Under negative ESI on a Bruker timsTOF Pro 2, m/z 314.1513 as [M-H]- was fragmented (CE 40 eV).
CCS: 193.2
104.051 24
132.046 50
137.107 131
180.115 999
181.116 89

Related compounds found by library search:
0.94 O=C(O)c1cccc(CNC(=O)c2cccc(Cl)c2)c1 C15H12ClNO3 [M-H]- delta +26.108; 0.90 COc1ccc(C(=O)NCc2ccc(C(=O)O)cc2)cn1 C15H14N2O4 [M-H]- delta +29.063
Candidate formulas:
C17H21N3O3 (+0.9 ppm), C17H24ClF2N (+6.5 ppm), C15H18FN7 (-7.0 ppm); 34 CHNOPSFCl formulas within 10 ppm
Formula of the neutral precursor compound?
C17H21N3O3
Key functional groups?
carboxylic acid; amide; benzene ring; pyrazole
Putative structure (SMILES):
Cn1nc(C(C)(C)C)cc1C(=O)NCc1cccc(C(=O)O)c1
